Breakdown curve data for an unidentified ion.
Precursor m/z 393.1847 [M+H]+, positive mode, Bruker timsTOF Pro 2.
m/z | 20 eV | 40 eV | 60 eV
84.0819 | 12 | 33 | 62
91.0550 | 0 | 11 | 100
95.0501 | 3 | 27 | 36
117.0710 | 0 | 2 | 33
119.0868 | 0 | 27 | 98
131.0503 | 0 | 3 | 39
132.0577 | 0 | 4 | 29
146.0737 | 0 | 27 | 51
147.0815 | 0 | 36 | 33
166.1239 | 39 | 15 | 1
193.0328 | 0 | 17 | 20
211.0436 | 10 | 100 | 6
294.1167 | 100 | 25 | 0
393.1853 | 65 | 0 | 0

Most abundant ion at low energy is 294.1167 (C15H20NO3S+); at high energy it is 91.0550 (C7H7+).
Elemental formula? C20H28N2O4S
Which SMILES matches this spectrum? CC1(C)Cc2cccc(S(=O)(=O)NC3(C(=O)NCC4CC4)CCCC3)c2O1
Record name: N-(cyclopropylmethyl)-1-(2,2-dimethyl-2,3-dihydro-1-benzofuran-7-sulfonamido)cyclopentane-1-carboxamide
